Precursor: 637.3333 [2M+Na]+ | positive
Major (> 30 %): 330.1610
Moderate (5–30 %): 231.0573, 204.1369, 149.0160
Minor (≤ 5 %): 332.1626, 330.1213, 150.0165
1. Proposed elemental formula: C16H25N3OS
2. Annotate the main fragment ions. 330.1610 C16H25N3NaOS+; 231.0573 C10H12N2NaOS+; 204.1369 C11H19NNaO+; 149.0160 C7H5N2S+
3. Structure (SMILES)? Cc1ccc(SC(C(=O)N2CCCCC2C)C(C)C)nn1
4. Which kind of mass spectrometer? Bruker timsTOF Pro 2
5. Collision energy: 60 eV
6. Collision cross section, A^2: 244.6
